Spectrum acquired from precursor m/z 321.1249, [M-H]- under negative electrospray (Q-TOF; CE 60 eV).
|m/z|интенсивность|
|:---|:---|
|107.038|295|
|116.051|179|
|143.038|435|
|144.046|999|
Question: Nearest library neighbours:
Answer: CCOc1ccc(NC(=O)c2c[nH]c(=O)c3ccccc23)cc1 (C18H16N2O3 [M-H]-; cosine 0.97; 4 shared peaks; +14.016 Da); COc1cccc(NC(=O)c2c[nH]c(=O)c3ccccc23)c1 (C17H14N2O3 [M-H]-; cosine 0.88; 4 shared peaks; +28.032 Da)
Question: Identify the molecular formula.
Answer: C19H18N2O3
Question: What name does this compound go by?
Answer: 1-oxo-N-(4-propoxyphenyl)-1,2-dihydroisoquinoline-4-carboxamide
Question: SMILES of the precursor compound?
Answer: CCCOc1ccc(NC(=O)c2c[nH]c(=O)c3ccccc23)cc1
